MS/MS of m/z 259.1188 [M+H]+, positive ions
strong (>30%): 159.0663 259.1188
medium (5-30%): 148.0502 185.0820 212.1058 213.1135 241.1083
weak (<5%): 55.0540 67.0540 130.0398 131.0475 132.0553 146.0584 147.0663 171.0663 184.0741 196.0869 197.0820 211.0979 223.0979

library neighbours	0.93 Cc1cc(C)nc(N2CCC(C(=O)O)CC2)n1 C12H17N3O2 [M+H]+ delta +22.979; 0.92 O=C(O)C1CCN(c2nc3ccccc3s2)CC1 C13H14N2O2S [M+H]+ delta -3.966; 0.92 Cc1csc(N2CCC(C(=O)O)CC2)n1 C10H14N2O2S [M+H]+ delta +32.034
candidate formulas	C9H19FO7 (+0.2 ppm), C13H14N4O2 (-0.6 ppm), C10H18ClF3N2 (+1.8 ppm), C12H18O6 (+4.6 ppm); 9 CHNOPSFCl formulas within 5 ppm
formula	C13H14N4O2
fragments	213.1135 C12H13N4+, 185.0820 C10H9N4+, 159.0663 C8H7N4+
rdbe	9
smiles	O=C(O)C1CCN(c2ccc3nccnc3n2)CC1
instrument	Orbitrap ID-X
collision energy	stepped or merged NCE 20/45/60
